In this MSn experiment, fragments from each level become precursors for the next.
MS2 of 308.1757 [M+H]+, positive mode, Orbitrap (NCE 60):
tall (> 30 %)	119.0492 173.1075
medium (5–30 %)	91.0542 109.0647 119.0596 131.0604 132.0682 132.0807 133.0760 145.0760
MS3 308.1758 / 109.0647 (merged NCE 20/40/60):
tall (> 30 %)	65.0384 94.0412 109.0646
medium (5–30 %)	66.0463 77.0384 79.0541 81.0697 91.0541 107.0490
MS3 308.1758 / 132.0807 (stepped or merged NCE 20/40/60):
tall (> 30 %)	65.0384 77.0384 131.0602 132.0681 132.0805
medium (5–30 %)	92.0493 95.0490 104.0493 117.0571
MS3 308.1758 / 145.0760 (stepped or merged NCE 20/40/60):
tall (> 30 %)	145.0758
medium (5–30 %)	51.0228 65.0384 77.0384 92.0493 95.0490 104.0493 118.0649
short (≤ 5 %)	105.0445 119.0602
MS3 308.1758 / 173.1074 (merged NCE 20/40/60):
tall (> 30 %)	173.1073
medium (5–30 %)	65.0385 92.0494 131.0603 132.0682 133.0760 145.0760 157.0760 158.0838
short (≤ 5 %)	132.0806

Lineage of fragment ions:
C19H22N3O+, minus C10H12N2O gives C9H10N+
C19H22N3O+, minus C10H13NO gives C9H9N2+
C19H22N3O+, minus C8H9NO gives C11H13N2+
Predicted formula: C19H21N3O. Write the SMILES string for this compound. CCCn1c(CNC(=O)c2cccc(C)c2)nc2ccccc21.
